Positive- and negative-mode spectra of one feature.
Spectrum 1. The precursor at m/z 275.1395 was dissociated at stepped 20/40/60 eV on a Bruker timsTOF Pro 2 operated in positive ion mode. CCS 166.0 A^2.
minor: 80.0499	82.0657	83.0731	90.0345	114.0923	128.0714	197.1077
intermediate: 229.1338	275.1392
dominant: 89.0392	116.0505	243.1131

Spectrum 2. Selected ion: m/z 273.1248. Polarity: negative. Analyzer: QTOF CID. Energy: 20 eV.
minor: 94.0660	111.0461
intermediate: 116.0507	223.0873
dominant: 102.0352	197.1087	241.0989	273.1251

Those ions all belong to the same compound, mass 274.1322 from 275.1395 as [M+H]+, 274.1321 from 273.1248 as [M-H]-.
1. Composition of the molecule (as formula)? C15H18N2O3
2. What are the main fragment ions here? from the [M-H]- precursor, 241.0989 C14H13N2O2-, 223.0873 C14H11N2O-, 197.1087 C13H13N2-, 116.0507 C8H6N-, 102.0352 C7H4N-
3. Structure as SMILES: COCC1(C(=O)O)CCCN1Cc1ccc(C#N)cc1
